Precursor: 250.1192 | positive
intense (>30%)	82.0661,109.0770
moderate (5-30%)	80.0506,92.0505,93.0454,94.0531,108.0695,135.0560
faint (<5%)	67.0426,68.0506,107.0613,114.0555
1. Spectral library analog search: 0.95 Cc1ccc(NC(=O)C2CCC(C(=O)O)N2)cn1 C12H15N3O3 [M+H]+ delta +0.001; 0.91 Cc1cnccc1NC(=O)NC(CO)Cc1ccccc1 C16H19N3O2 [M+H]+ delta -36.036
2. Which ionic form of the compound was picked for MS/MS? [M+H]+
3. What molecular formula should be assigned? C12H15N3O3
4. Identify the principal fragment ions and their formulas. 135.0560 C7H7N2O+; 109.0770 C6H9N2+; 108.0695 C6H8N2+; 94.0531 C5H6N2+; 93.0454 C5H5N2+; 92.0505 C6H6N+; 82.0661 C5H8N+; 80.0506 C5H6N+
5. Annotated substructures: carboxylic acid, amide, secondary amine, pyridine, pyrrolidine
6. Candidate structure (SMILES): Cc1cncc(NC(=O)C2CCC(C(=O)O)N2)c1
7. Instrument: Bruker timsTOF Pro 2
8. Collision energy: 60 eV
9. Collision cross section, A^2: 156.9
